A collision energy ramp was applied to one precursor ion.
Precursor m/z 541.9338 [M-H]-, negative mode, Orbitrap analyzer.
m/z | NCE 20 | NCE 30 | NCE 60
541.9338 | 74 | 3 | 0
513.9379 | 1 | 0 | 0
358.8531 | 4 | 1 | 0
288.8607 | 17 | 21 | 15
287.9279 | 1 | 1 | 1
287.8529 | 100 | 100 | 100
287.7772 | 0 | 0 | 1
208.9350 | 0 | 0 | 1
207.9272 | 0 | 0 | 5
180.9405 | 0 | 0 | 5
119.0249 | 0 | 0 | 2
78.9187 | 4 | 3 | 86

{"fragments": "288.8607 C7H3Br2N2O-; 78.9187 Br-", "formula": "C22H15Br2N3O4", "smiles": "O=C(NCc1ccc(Oc2ccccc2)cc1)c1nc(-c2cc(Br)c(O)c(Br)c2)no1"}
